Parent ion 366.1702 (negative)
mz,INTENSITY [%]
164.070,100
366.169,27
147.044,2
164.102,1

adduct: [M-H]-
candidate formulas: C16H26N5O3P (+0.4 ppm), C14H29N3O6S (-0.6 ppm), C13H24F3N7S (+2.4 ppm), C22H25NO4 (-2.4 ppm); 29 CHNOPSFCl formulas within 5 ppm
formula: C22H25NO4
precursor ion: C22H24NO4-
smiles: CC1(C)CCc2cc(CC(=O)NC(Cc3ccccc3)C(=O)O)ccc2O1
instrument: Orbitrap ID-X
collision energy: 20% (normalized)
